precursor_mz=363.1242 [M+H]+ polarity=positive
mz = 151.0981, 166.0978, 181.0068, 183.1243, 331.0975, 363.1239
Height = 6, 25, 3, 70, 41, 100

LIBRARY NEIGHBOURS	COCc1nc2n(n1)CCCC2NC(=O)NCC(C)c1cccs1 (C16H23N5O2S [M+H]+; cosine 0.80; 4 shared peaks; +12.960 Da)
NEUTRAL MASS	362.1161
FORMULA	C15H18N6O3S
SMILES	c1[nH]c2ncccc2c1S(=O)(=O)NC1CCCn2nc(COC)nc21
NAME	N-[2-(methoxymethyl)-5H,6H,7H,8H-[1,2,4]triazolo[1,5-a]pyridin-8-yl]-1H-pyrrolo[2,3-b]pyridine-3-sulfonamide
INSTRUMENT	Bruker timsTOF Pro 2
COLLISION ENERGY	20 eV
CCS	183.8
